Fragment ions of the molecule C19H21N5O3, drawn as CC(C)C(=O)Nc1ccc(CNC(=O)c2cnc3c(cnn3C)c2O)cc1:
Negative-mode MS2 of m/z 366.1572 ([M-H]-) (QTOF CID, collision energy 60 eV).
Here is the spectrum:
big peaks (> 30 %): 133.0285,148.0520,191.0581 | mid-size peaks (5–30 %): 79.0311,119.0610,146.0366,147.0443,173.0482
Ion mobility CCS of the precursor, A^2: 202.1
